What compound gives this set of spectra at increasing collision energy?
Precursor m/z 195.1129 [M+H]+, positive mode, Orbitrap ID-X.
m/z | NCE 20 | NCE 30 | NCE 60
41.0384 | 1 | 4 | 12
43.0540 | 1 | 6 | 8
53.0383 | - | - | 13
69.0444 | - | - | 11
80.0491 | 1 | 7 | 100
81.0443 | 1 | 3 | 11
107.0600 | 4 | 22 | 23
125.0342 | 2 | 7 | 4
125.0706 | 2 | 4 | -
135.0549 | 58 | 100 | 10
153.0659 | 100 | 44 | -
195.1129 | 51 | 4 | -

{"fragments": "153.0659 C7H9N2O2+, 135.0549 C7H7N2O+, 107.0600 C6H7N2+, 81.0443 C4H5N2+, 69.0444 C3H5N2+, 41.0384 C3H5+", "formula": "C10H14N2O2", "smiles": "CC(C)n1ncc(C(=O)O)c1C1CC1"}
